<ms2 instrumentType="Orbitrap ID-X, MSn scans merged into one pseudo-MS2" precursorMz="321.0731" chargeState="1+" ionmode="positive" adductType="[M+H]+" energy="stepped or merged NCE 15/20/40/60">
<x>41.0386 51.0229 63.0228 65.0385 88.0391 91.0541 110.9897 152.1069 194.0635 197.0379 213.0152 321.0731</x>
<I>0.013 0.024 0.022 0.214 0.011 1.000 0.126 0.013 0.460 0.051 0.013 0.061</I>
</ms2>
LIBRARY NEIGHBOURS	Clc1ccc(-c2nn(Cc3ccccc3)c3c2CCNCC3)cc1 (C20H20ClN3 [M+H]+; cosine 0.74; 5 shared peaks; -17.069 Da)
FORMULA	C15H16N2O2S2
FRAGMENTS	194.0635 C10H12NOS+, 110.9897 C5H3OS+, 91.0541 C7H7+
GROUPS	amide, alcohol, benzene ring, thiophene
SMILES	O=C(NC(=S)N(CCO)Cc1ccccc1)c1cccs1
NAME	N-[benzyl(2-hydroxyethyl)carbamothioyl]thiophene-2-carboxamide
